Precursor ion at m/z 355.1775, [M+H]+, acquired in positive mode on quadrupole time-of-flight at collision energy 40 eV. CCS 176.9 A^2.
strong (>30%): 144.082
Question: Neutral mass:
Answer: 354.1692
Question: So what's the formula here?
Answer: C19H22N4O3
Question: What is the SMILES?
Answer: CCc1nnc(C2CC(O)CN2C(=O)Cn2cc(C)c3ccccc32)o1
